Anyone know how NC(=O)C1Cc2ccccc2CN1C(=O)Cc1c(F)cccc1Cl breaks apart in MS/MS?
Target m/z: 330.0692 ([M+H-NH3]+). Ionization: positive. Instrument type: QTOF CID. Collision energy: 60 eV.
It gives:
143.006 60 (C7H5ClF+), 132.081 57 (C9H10N+), 130.066 100 (C9H8N+), 117.058 26 (C8H7N+), 115.055 16 (C9H7+), 107.030 7 (C7H4F+), 105.070 13 (C8H9+)
CCS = 167.4
